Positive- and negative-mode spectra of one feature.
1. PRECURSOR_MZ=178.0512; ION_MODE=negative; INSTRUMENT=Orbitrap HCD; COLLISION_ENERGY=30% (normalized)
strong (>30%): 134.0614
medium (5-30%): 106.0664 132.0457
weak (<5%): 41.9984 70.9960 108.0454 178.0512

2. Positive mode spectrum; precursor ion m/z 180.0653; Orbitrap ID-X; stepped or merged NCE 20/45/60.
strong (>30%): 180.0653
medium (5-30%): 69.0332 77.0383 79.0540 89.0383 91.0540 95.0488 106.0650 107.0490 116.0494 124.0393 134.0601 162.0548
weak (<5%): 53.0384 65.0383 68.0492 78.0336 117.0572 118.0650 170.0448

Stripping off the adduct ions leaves 179.0585 from 178.0512 as [M-H]-, 179.0580 from 180.0653 as [M+H]+.
Which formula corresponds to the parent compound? C9H9NO3
Product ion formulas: from the [M+H]+ precursor, 162.0548 C9H8NO2+, 134.0601 C8H8NO+, 124.0393 C6H6NO2+, 116.0494 C8H6N+, 106.0650 C7H8N+
Any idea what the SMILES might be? O=C(O)c1cc(C2CC2)[nH]c(=O)c1
